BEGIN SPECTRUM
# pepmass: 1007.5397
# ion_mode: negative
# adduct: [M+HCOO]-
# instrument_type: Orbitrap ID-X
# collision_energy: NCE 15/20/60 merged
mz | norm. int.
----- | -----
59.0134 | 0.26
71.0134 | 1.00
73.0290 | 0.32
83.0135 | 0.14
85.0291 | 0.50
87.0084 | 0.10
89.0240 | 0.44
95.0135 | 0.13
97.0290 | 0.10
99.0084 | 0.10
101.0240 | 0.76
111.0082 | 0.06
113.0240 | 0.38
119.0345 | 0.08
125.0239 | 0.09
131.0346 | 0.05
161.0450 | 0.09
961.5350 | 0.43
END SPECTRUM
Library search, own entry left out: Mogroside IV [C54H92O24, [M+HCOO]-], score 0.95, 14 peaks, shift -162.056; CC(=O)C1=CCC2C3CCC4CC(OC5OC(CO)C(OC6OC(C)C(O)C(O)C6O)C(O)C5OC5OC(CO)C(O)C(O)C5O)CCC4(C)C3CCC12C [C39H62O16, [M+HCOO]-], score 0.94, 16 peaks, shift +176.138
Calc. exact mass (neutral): 962.5450
Q: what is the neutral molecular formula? C48H82O19
MS2 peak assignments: 961.5350 C48H81O19-; 113.0240 C5H5O3-; 101.0240 C4H5O3-; 89.0240 C3H5O3-; 85.0291 C4H5O2-; 73.0290 C3H5O2-; 71.0134 C3H3O2-; 59.0134 C2H3O2-
Superclass/class: Steroids and steroid derivatives / Steroidal glycosides
Anyone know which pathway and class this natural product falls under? Terpenoids; Triterpenoids
Which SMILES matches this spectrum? C1(O)C(OCC2OC(OC(CCC(C)C3CCC4(C)C5CC=C6C(CCC(OC7OC(CO)C(O)C(O)C7O)C6(C)C)C5(C)C(O)CC34C)C(C)(C)O)C(O)C(O)C2O)OC(CO)C(O)C1O
Record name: Mogroside III
Occurs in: Siraitia grosvenorii
